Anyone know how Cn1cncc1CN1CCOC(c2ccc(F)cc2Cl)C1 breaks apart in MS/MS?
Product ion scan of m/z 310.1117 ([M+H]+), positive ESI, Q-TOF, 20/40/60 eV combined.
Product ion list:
310.1122 999
228.0598 267
83.0610 156
198.0491 139
95.0610 127
143.0068 119
162.0722 79
148.0568 68
157.0227 40
163.0797 32
121.0458 22
Collision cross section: 173.1
